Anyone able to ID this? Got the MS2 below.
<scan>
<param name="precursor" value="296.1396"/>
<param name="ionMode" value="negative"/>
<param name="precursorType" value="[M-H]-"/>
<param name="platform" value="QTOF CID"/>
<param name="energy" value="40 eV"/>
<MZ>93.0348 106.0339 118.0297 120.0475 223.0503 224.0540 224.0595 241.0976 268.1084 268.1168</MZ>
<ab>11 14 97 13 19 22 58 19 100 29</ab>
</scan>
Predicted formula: C17H19N3O2
Functional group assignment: amide; aniline nitrogen; benzene ring; pyridine
SMILES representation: CN(C)c1cc(C(=O)NC2CCOc3ccccc32)ccn1
